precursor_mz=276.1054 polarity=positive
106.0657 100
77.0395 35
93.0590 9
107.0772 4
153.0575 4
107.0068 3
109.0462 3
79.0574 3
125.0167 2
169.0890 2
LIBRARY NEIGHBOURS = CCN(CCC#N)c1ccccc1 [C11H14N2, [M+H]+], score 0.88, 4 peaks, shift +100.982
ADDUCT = [M+H]+
CANDIDATE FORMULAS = C15H17NO2S (+0.4 ppm), C9H19F2NO4S (-7.9 ppm), C6H16F2N5O3P (+8.1 ppm); 24 CHNOPSFCl formulas within 10 ppm
FORMULA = C15H17NO2S
SMILES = CCc1ccc(S(=O)(=O)N(C)c2ccccc2)cc1
INSTRUMENT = Bruker timsTOF Pro 2
COLLISION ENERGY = 60 eV
CCS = 162.9
